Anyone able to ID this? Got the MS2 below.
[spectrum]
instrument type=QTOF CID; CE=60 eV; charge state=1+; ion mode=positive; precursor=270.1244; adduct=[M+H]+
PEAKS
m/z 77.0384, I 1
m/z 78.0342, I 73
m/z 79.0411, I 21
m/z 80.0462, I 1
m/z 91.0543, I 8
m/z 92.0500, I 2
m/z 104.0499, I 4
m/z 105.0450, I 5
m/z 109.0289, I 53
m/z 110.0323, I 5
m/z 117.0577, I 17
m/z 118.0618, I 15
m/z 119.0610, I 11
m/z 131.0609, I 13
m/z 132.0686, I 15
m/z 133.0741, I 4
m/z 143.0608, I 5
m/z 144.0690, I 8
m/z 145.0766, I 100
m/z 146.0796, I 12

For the [M+H]+ case the neutral comes to 270.1244 - 1.0073 = 269.1171 Da.
The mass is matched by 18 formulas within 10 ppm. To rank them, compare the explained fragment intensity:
C12H16FN3O3 -1.7 ppm, 89%
C15H15N3O2 +2.6 ppm, 89%
C12H19N3O2S -9.9 ppm, 88%
C8H12FN9O +8.3 ppm, 74%
Rather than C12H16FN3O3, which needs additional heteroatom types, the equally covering C15H15N3O2 is selected (+2.6 ppm, RDBE 10).
Peak-by-peak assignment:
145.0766 C9H9N2+, loss of C6H7NO2
144.0690 C9H8N2+, loss of C6H8NO2
143.0608 C9H7N2+, loss of C6H9NO2
132.0686 C8H8N2+, loss of C7H8NO2
131.0609 C8H7N2+, loss of C7H9NO2
119.0610 C7H7N2+, loss of C8H9NO2
109.0289 C6H5O2+, loss of C9H11N3
104.0499 C7H6N+, loss of C8H10N2O2
78.0342 C5H4N+, loss of C10H12N2O2
Each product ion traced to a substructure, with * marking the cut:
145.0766 *CCc1cn2ccccc2n1
144.0690 *CCc1cn2ccccc2n1
143.0608 *CCc1cn2ccccc2n1
132.0686 *Cc1cn2ccccc2n1
Compound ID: N-(2-{imidazo[1,2-a]pyridin-2-yl}ethyl)-5-methylfuran-2-carboxamide; molecular formula C15H15N3O2; SMILES Cc1ccc(C(=O)NCCc2cn3ccccc3n2)o1
